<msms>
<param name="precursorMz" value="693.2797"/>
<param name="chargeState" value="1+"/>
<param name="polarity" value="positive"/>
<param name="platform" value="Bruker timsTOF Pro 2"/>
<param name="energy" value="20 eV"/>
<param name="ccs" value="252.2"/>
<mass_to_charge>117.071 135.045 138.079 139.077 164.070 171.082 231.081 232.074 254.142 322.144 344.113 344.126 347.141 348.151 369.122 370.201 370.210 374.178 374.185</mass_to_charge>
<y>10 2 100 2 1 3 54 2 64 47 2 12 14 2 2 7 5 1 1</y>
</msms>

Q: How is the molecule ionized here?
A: [2M+H]+
Q: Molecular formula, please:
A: C18H22N2O3S
Q: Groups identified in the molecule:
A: methoxy, aniline nitrogen, sulfonamide, benzene ring
Q: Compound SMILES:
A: C1Cc2ccccc2C1Nc1ccc(NS(=O)(=O)CC)c(OC)c1
